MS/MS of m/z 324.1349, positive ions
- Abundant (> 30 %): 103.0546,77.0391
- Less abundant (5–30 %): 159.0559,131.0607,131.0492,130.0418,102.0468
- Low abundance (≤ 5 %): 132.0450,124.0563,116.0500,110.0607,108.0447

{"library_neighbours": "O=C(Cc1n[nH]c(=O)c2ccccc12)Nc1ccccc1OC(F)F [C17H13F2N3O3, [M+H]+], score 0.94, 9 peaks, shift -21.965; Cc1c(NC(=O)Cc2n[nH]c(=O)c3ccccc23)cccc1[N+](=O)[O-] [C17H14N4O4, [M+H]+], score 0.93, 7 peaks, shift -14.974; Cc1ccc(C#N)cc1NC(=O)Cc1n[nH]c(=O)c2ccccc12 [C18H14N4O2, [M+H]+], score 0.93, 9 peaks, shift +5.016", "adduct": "[M+H]+", "candidate_formulas": "C11H22F4NO3P (+0.9 ppm), C18H17N3O3 (+2.0 ppm), C15H21ClF3NO (+3.9 ppm), C11H22FN5OS2 (+8.2 ppm); 42 CHNOPSFCl formulas within 10 ppm", "formula": "C18H17N3O3", "precursor_ion": "C18H18N3O3+", "fragments": "159.0559 C9H7N2O+; 131.0607 C8H7N2+; 108.0447 C6H6NO+; 103.0546 C8H7+; 102.0468 C8H6+; 77.0391 C6H5+", "smiles": "CCOc1ccc(NC(=O)Cc2n[nH]c(=O)c3ccccc23)cc1", "name": "N-(4-ethoxyphenyl)-2-(4-oxo-3,4-dihydrophthalazin-1-yl)acetamide", "instrument": "Bruker timsTOF Pro 2", "collision_energy": "60 eV", "ccs": "179.2"}
